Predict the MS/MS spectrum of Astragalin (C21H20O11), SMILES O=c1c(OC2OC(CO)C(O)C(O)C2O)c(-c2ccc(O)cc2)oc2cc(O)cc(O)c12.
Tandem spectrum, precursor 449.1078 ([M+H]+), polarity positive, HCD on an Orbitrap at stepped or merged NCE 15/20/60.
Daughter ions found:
n,m/z,intensità %,assegnazione
1,57.0335,2,C3H5O+
2,61.0283,3,C2H5O2+
3,69.0334,7,C4H5O+
4,81.0334,3,C5H5O+
5,85.0281,12,C4H5O2+
6,97.0282,5,C5H5O2+
7,113.0397,3,
8,121.0284,6,
9,127.0385,4,C6H7O3+
10,145.0491,4,C6H9O4+
11,153.0183,9,C7H5O4+
12,158.9911,5,
13,165.0184,4,C8H5O4+
14,183.0289,2,
15,213.0550,3,
16,242.0279,4,
17,287.0550,100,C15H11O6+
